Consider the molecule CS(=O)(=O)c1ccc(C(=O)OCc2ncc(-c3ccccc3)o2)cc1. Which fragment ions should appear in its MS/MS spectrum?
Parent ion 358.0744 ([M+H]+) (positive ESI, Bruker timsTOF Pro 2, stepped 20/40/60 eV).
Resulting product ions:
77.039 (10, C6H5+), 103.055 (100), 105.034 (11, C7H5O+), 158.061 (84, C10H8NO+)
CCS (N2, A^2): 192.9
